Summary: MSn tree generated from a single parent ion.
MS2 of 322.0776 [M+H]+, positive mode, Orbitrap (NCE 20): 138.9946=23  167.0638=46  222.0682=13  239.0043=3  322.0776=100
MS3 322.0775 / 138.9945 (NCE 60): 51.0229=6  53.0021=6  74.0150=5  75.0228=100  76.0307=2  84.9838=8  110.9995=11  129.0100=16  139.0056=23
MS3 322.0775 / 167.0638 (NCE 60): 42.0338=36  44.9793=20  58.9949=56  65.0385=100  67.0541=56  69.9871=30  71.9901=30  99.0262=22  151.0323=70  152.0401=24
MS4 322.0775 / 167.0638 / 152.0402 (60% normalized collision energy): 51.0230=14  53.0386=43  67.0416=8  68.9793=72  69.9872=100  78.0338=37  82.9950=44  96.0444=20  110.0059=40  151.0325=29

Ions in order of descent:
C15H17ClN3OS+, minus C8H13N3S gives C7H4ClO+
C15H17ClN3OS+, minus C7H6ClNO gives C8H11N2S+, minus CH3 gives C7H8N2S+
- Provide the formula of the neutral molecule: C15H16ClN3OS
- SMILES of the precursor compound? Cc1nnc(C2CCCN(C(=O)c3ccc(Cl)cc3)C2)s1
